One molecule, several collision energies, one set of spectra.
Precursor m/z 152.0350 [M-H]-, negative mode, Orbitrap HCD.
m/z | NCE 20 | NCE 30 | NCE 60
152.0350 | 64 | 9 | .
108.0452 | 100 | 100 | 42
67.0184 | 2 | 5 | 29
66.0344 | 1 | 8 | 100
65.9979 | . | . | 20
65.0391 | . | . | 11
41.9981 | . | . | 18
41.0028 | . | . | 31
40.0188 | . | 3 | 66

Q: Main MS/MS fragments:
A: 108.0452 C6H6NO-; 65.0391 C5H5-
Q: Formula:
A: C7H7NO3
Q: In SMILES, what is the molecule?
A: Nc1ccc(C(=O)O)c(O)c1
Q: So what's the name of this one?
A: 4-Aminosalicylic acid
